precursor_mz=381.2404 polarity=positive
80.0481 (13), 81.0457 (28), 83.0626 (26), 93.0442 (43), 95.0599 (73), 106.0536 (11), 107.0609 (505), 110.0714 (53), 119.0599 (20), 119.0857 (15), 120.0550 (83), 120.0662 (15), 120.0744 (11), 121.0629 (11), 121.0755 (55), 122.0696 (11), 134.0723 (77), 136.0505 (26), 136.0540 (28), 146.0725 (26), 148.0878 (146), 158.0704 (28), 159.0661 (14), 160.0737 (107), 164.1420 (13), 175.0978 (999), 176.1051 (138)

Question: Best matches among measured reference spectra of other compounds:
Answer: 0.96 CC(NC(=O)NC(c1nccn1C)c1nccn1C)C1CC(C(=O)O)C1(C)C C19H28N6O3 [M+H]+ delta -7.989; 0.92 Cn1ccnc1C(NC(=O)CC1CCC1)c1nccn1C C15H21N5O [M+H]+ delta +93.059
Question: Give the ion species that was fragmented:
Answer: [M+H-NH3]+
Question: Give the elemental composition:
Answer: C21H31N7O
Question: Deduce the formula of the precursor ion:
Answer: C21H29N6O+
Question: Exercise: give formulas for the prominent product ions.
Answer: 176.1051 C11H14NO+; 175.0978 C9H11N4+; 120.0550 C6H6N3+; 110.0714 C5H8N3+; 95.0599 C5H7N2+; 93.0442 C5H5N2+
Question: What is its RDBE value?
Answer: 10
Question: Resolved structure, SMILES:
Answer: Cn1ccnc1C(NC(=O)NCC1(N)C2CC3CC(C2)CC1C3)c1nccn1C
Question: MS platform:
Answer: Bruker timsTOF Pro 2
Question: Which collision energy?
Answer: 60 eV
Question: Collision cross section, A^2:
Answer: 193.8
